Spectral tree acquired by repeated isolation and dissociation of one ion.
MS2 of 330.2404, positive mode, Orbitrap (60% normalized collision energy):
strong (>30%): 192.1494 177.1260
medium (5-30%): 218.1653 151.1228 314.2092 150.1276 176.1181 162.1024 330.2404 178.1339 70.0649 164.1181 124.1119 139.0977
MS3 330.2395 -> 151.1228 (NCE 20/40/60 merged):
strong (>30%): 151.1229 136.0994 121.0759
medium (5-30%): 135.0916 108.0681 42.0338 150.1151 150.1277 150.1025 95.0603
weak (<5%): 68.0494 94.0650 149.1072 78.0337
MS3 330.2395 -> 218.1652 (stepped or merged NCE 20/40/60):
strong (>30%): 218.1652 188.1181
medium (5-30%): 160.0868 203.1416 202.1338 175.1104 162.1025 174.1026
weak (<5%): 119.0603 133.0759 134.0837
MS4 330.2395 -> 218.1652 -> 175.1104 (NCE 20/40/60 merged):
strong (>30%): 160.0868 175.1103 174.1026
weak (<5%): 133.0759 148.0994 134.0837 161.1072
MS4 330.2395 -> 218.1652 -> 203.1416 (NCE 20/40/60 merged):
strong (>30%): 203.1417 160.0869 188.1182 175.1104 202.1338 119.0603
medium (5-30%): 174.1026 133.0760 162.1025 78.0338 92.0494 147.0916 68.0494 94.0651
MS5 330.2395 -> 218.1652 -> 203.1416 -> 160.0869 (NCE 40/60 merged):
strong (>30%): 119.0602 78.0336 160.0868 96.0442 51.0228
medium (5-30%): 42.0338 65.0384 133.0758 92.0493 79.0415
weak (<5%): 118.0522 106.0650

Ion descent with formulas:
C17H28N7+ -(C8H13N5)-> C9H15N2+
C17H28N7+ -(C4H8N4)-> C13H20N3+ -(C3H7)-> C10H13N3+
C17H28N7+ -(C4H8N4)-> C13H20N3+ -(CH3)-> C12H17N3+ -(C3H7)-> C9H10N3+
Adduct: [M+H]+
Formula: C17H27N7
Smiles: Cc1nc(N2CCN(CCn3nccn3)CC2)cc(C(C)(C)C)n1
